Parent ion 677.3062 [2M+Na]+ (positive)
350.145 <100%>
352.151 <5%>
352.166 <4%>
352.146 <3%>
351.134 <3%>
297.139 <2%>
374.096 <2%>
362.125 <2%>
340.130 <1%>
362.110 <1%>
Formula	C18H21N3O3
Instrument	Bruker timsTOF Pro 2
Collision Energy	40 eV
Ccs	258.1
